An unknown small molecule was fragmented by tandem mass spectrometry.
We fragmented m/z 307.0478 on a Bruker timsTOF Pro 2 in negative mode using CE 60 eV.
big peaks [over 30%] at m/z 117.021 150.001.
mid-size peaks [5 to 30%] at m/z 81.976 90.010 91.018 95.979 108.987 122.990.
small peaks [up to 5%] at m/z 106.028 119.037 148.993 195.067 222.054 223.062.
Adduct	[M-H]-
Formula	C13H10F2N4OS
Smiles	FC(F)Oc1ccc(CSc2ncnc3[nH]cnc23)cc1
